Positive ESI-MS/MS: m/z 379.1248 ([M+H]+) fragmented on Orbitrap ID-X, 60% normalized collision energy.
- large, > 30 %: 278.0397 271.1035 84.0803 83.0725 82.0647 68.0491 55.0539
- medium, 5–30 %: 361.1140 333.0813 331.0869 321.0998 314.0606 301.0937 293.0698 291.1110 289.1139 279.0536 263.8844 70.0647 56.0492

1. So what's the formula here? C17H16F6N2O
2. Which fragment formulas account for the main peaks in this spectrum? 84.0803 C5H10N+; 83.0725 C5H9N+; 82.0647 C5H8N+
3. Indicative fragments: 84.0803 = tetrahydropyridinium (piperidine type)
4. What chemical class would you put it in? Organoheterocyclic compounds > Quinolines and derivatives > 4-quinolinemethanols
5. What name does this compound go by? mefloquine
6. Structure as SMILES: OC(c1cc(C(F)(F)F)nc2c(C(F)(F)F)cccc12)C1CCCCN1
